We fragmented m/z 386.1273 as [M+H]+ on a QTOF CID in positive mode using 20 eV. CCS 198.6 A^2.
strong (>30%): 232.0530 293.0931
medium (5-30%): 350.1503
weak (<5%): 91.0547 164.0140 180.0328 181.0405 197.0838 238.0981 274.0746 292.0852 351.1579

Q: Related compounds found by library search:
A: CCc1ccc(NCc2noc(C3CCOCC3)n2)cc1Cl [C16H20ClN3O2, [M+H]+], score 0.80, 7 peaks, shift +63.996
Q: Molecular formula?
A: C20H20ClN3O3
Q: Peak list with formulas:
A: 351.1579 C20H21N3O3+; 350.1503 C20H20N3O3+; 292.0852 C14H15ClN3O2+; 274.0746 C14H13ClN3O+; 232.0530 C13H11ClNO+; 180.0328 C8H7ClN3+
Q: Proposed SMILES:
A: Clc1ccc(Oc2ccccc2)c(NCc2noc(C3CCOCC3)n2)c1
